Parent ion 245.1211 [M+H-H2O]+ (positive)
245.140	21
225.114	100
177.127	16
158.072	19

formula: C13H15FN4O
fragments: 225.114 C13H13N4+, 158.072 C9H8N3+
smiles: Fc1ccccc1-n1cc(CN2CCOCC2)nn1
instrument: Bruker timsTOF Pro 2
collision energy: 20 eV
ccs: 148.9
